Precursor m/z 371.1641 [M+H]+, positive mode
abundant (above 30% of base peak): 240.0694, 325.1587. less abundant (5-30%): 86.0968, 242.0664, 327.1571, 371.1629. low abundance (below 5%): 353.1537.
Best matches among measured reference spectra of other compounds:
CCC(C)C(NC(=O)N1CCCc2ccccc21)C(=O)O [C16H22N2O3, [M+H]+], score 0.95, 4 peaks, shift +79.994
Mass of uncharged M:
370.1562
Give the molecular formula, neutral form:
C17H26N2O5S
Main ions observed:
353.1537 C17H25N2O4S+, 325.1587 C16H25N2O3S+, 240.0694 C11H14NO3S+, 86.0968 C5H12N+
Structure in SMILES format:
CCN(CC)S(=O)(=O)c1ccc(C(=O)NC(C(=O)O)C(C)(C)C)cc1
Instrument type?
Bruker timsTOF Pro 2
Energy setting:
20 eV
CCS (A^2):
194.4
